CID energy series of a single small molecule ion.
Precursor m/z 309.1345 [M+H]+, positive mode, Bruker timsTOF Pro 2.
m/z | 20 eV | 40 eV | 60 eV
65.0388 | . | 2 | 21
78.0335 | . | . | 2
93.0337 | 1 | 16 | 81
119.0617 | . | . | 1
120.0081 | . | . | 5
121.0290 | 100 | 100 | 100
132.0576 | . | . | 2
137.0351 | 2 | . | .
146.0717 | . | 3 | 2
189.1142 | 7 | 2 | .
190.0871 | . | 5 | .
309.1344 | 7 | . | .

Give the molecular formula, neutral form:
C17H16N4O2
2D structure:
N#Cc1ccc(N2CCN(C(=O)c3ccc(O)cc3)CC2)cn1
